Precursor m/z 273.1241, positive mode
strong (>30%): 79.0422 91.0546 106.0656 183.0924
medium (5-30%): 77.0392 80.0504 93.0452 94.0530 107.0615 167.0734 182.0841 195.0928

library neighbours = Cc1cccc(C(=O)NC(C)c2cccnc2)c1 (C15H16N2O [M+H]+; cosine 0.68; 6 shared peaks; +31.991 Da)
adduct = [M+H]+
formula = C15H16N2O3
fragments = 106.0656 C7H8N+; 91.0546 C7H7+; 79.0422 C5H5N+
diagnostic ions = 91.0546 = benzyl/tropylium, 77.0392 = phenyl
groups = amide; alcohol; methoxy; benzene ring; pyridine
smiles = COC(C(=O)Nc1cnccc1CO)c1ccccc1
instrument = Bruker timsTOF Pro 2
collision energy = 60 eV
ccs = 166.0
